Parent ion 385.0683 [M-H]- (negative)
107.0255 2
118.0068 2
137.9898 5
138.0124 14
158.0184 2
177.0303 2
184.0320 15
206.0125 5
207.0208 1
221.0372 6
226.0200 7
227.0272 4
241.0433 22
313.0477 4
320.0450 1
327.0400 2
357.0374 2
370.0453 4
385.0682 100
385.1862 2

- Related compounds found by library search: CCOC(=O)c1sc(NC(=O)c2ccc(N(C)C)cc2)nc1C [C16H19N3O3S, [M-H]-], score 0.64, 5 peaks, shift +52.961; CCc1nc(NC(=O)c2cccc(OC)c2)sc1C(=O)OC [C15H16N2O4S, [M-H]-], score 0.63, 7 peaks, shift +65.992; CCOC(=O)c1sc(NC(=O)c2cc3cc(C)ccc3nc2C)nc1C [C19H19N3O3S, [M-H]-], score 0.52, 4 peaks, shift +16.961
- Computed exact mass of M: 386.0748
- Composition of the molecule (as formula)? C16H16F2N2O5S
- What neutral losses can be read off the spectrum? CH3 (a methyl radical) to 370.0453
- Report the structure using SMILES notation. CCOC(=O)c1sc(NC(=O)c2ccc(OC(F)F)c(OC)c2)nc1C
- So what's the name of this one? ethyl 2-[4-(difluoromethoxy)-3-methoxybenzamido]-4-methyl-1,3-thiazole-5-carboxylate
- Instrument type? Bruker timsTOF Pro 2
- Which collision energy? 20/40/60 eV combined
- Collision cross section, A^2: 194.5
